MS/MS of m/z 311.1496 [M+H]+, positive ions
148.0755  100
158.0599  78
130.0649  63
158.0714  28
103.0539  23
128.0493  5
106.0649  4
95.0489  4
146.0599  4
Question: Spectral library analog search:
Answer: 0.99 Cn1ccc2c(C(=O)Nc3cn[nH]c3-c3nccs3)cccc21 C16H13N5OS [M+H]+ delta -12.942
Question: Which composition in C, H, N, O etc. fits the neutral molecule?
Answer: C17H18N4O2
Question: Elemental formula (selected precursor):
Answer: C17H19N4O2+
Question: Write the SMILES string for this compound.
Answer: Cn1ccc2c(C(=O)N3CCC(c4ncon4)CC3)cccc21
Question: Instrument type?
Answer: Orbitrap ID-X
Question: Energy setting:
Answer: NCE 60
